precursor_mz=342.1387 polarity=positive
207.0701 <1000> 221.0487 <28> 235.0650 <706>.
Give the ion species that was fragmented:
[M+H]+
Give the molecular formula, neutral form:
C17H19N5OS
Inferred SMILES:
Cc1ccc(NC(=O)C(C)Sc2nc3nc(C)cc(C)n3n2)cc1
Which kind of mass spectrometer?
Orbitrap ID-X
CE:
NCE 30
